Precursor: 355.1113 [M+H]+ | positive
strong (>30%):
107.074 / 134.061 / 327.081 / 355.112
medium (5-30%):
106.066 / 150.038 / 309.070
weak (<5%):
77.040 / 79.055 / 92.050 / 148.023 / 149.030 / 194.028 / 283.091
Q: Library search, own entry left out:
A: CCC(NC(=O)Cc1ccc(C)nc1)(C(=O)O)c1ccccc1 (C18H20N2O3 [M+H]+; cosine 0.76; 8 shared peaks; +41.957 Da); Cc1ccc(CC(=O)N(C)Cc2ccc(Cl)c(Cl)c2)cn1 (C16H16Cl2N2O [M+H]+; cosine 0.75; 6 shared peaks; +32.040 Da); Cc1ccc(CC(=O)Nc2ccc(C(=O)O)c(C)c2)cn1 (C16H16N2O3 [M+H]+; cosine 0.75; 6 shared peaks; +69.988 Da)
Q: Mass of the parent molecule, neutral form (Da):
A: 354.1038
Q: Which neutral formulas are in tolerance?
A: C19H18N2O3S (+0.6 ppm), C19H16ClFN4 (-2.1 ppm), C20H19O4P (+5.4 ppm), C18H21Cl2FN2 (-7.2 ppm), C11H15ClN10O2 (-7.8 ppm); 108 CHNOPSFCl formulas within 10 ppm
Q: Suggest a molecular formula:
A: C19H18N2O3S
Q: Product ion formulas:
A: 327.081 C17H15N2O3S+, 134.061 C8H8NO+, 107.074 C7H9N+
Q: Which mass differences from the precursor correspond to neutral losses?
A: C2H4 (ethylene) to 327.081
Q: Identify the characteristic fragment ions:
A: 77.040 = phenyl
Q: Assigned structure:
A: N(C(=O)Cc1ccc(C)nc1)c1ccc2sc(C(=O)OCC)cc2c1
Q: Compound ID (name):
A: ethyl 5-[2-(6-methylpyridin-3-yl)acetamido]-1-benzothiophene-2-carboxylate
Q: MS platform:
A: Bruker timsTOF Pro 2
Q: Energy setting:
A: stepped 20/40/60 eV
Q: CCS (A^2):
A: 198.4
